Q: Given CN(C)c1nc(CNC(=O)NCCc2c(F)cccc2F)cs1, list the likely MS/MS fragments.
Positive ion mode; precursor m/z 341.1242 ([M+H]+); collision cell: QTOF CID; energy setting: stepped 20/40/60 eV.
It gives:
[
1) 341.1250 12
2) 184.0544 16
3) 158.0753 27
4) 143.0444 5
5) 141.0487 100
6) 114.0375 3
7) 97.0764 14
8) 71.0606 3
9) 70.9954 4
]
